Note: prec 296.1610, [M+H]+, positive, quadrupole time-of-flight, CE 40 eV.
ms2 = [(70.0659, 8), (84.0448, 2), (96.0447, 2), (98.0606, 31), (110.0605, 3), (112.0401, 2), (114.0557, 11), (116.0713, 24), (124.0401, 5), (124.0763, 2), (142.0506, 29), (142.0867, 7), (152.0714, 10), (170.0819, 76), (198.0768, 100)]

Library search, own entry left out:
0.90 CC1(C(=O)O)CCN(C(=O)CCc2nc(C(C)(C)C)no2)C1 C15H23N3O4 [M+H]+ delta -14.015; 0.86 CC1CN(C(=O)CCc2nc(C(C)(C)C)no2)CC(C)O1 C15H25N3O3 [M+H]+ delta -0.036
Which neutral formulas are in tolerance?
C14H21N3O4 (+1.8 ppm), C11H22FN3O5 (-2.1 ppm), C14H24ClF2NO (+7.7 ppm), C13H24F2NO2P (+8.3 ppm); 19 CHNOPSFCl formulas within 10 ppm
Composition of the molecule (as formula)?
C14H21N3O4
Class-specific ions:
70.0659 = pyrrolinium (proline/pyrrolidine immonium)
Connectivity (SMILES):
CC(C)(C)c1noc(CCC(=O)N2CCC(C(=O)O)C2)n1
